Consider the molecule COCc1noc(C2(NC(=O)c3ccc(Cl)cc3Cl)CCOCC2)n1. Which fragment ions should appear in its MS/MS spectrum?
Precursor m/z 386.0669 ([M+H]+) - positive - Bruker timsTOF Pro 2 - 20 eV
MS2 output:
(386.067,13.6) C16H18Cl2N3O4+
(272.025,36.4) C12H12Cl2NO2+
(254.014,14.3) C12H10Cl2NO+
(197.092,18.2) C9H13N2O3+
(172.956,100.0) C7H3Cl2O+
(82.066,4.9) C5H8N+
